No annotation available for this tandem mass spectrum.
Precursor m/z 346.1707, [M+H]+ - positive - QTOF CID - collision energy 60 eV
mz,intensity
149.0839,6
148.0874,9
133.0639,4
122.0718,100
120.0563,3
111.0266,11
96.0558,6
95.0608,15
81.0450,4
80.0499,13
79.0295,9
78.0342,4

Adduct [M+H]+ -> M = 346.1707 - 1.0073 = 345.1634 Da
Taking C17H23N5OS from the 45 candidates at 10 ppm (+3.2 ppm error, RDBE 9).
Top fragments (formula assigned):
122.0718 C6H8N3+, loss of C11H16N2OS
111.0266 C6H7S+, loss of C11H17N5O
95.0608 C5H7N2+, loss of C12H17N3OS
80.0499 C5H6N+, loss of C12H18N4OS
79.0295 C4H3N2+, loss of C13H21N3OS
Cleavage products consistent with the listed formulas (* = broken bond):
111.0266 *Cc1ccc(C)s1
79.0295 *c1ncccn1
On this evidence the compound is N-[1-(5-methylthiophen-2-yl)propan-2-yl]-4-(pyrimidin-2-yl)piperazine-1-carboxamide (C17H23N5OS), SMILES Cc1ccc(CC(C)NC(=O)N2CCN(c3ncccn3)CC2)s1.
